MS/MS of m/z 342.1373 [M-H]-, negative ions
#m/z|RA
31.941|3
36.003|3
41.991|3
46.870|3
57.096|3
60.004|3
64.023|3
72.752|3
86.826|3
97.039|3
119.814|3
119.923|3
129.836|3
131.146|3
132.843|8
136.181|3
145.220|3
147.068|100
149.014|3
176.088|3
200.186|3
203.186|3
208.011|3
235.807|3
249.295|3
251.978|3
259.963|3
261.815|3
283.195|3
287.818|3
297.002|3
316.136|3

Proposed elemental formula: C17H18FN5O2. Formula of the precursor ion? C17H17FN5O2-. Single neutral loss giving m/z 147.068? C10H10FNO2. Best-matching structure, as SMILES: COc1ccc(C(C)NC(=O)Nc2ccc3nc(C)nn3c2)cc1F. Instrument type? Bruker timsTOF Pro 2. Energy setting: 40 eV. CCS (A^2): 198.9.
